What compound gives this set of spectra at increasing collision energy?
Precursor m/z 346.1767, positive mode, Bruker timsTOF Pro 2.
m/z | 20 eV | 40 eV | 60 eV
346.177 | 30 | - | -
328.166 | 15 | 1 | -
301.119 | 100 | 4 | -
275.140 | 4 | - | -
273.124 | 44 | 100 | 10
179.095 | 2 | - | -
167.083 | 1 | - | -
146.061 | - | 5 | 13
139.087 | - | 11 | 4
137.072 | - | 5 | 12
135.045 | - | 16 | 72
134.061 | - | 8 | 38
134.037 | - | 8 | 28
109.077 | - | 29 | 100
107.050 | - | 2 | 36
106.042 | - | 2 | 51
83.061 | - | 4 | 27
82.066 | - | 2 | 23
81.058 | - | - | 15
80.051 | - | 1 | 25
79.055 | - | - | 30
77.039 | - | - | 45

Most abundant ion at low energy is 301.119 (C16H17N2O4+); at high energy it is 109.077 (C6H9N2+).
- Ion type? [M+H]+
- Assign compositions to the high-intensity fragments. 328.166 C18H22N3O3+; 301.119 C16H17N2O4+; 273.124 C15H17N2O3+; 146.061 C9H8NO+; 139.087 C7H11N2O+; 137.072 C7H9N2O+; 135.045 C8H7O2+; 134.061 C8H8NO+
- Give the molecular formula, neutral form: C18H23N3O4
- Output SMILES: CCNC(=O)c1cccc(C)c1OCc1nnc(C2CCCOC2)o1
- Title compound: N-ethyl-3-methyl-2-{[5-(oxan-3-yl)-1,3,4-oxadiazol-2-yl]methoxy}benzamide
